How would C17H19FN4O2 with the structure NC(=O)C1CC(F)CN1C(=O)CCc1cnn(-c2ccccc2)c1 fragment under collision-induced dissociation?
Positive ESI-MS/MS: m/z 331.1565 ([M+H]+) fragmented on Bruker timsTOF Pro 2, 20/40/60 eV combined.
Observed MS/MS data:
> 77.0389|68
> 88.0561|404
> 128.0500|89
> 130.0655|95
> 133.0777|102
> 145.0765|68
> 157.0766|720
> 199.0873|999
> 266.1293|85
> 286.1353|95
> 314.1302|99
> 331.1570|200
